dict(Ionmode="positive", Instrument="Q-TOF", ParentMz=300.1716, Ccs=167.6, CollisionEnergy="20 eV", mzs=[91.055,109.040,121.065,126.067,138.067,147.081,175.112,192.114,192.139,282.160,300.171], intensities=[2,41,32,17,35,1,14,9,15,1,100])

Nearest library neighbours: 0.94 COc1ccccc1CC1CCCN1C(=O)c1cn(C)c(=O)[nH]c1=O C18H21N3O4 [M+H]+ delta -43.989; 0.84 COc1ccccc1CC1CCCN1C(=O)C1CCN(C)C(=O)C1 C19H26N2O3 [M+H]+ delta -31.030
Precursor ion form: [M+H]+
What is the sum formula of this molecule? C17H21N3O2
Which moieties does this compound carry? amide, methoxy, benzene ring, pyrrolidine, pyrazole
Structure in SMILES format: COc1ccccc1CC1CCCN1C(=O)c1cc(C)[nH]n1
What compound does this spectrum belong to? 3-{2-[(2-methoxyphenyl)methyl]pyrrolidine-1-carbonyl}-5-methyl-1H-pyrazole
